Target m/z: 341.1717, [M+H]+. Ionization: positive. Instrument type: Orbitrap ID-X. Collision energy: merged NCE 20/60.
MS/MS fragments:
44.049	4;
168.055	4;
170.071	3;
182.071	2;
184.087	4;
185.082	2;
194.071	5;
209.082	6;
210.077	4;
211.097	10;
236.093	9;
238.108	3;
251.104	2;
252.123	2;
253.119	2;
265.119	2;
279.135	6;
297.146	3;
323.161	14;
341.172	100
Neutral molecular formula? C17H20N6O2
Please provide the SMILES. OCCNc1nc(N2CCOCC2)c2cnn(-c3ccccc3)c2n1
